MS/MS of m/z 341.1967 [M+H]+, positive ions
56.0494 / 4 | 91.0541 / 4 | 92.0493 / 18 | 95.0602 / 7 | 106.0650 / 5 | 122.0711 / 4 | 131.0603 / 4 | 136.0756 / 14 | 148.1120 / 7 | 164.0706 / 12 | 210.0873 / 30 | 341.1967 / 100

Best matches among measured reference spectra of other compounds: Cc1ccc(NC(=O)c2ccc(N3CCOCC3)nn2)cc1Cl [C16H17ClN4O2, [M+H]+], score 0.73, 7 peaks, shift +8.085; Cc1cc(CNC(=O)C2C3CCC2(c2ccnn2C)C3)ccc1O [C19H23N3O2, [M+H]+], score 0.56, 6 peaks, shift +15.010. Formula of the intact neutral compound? C19H24N4O2. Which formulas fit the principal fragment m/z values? 148.1120 C10H14N+; 136.0756 C8H10NO+; 92.0493 C6H6N+. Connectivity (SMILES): CCCCc1ccc(NC(=O)c2ccc(N3CCOCC3)nn2)cc1. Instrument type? Orbitrap ID-X. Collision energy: merged NCE 20/60.
